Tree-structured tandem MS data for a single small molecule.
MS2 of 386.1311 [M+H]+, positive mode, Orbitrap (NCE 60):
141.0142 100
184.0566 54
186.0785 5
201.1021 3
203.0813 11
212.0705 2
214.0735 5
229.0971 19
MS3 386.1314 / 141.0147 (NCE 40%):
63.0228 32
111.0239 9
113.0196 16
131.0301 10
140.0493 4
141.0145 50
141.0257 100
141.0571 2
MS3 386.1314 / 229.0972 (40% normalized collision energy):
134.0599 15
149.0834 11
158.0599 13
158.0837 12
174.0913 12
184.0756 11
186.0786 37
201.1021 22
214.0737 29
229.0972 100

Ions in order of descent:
C20H18F2N3O3+, minus C13H15N3O2 gives C7H3F2O+
C20H18F2N3O3+, minus C7H5F2NO gives C13H13N2O2+
{"formula": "C20H17F2N3O3", "smiles": "COc1ccc(-c2ccc(=O)n(CCNC(=O)c3c(F)cccc3F)n2)cc1"}
